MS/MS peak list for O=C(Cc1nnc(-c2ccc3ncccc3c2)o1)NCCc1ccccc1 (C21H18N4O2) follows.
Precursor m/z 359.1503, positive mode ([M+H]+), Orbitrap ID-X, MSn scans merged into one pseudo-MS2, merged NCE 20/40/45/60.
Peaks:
89.038 9 C7H5+
116.049 19
128.049 8 C9H6N+
134.060 14
155.060 19
171.055 92
238.061 21 C13H8N3O2+
359.150 100 C21H19N4O2+
